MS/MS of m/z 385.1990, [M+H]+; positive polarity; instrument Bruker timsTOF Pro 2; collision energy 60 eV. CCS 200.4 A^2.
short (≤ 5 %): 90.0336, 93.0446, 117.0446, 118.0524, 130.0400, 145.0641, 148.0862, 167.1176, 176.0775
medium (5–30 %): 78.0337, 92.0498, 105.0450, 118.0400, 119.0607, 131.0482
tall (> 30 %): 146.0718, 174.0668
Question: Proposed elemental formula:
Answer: C19H24N6O3
Question: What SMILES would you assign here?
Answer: Cc1nn(C)c2ncc(C(=O)NCCCN3C(=O)NC4(CCCC4)C3=O)cc12
